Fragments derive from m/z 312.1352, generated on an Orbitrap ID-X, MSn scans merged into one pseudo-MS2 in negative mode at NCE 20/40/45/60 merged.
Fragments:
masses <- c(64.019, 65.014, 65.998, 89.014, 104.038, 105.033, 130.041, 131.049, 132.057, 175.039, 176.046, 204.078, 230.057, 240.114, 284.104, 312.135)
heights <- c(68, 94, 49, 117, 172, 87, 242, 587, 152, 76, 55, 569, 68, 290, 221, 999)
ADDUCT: [M-H]-
FORMULA: C17H19N3O3
SMILES: CCOC(=O)c1cnn2ccc(NC(=O)C3CC=CCC3)cc12
